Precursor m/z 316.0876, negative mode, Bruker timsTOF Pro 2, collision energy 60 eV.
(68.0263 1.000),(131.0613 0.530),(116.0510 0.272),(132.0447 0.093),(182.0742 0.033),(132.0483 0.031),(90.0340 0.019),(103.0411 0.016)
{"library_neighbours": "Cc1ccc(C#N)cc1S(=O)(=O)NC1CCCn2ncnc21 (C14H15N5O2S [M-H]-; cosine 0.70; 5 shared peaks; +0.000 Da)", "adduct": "[M-H]-", "neutral_mass": "317.0946", "candidate_formulas": "C14H15N5O2S (+0.7 ppm), C11H22ClFNO4P (-3.2 ppm), C9H10F3N9O (-3.7 ppm), C11H17Cl2N7 (+8.3 ppm); 53 CHNOPSFCl formulas within 10 ppm", "formula": "C14H15N5O2S", "precursor_ion": "C14H14N5O2S-", "fragments": "116.0510 C8H6N-, 68.0263 C2H2N3-", "smiles": "Cc1cccc(S(=O)(=O)NC2CCCn3ncnc32)c1C#N"}
